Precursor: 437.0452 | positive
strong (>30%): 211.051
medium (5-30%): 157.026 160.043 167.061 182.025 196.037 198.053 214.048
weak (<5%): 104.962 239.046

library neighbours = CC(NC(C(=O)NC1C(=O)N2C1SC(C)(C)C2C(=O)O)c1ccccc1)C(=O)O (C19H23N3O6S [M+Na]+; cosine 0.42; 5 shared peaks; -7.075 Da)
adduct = [M+Na]+
formula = C16H18N2O7S2
class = Amino acids, peptides, and analogues
name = Sulbenicillin
smiles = c1ccccc1C(C(=O)NC1C(=O)N2C1SC(C)(C)C2C(=O)O)S(=O)(=O)O
instrument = Orbitrap ID-X
collision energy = NCE 30%
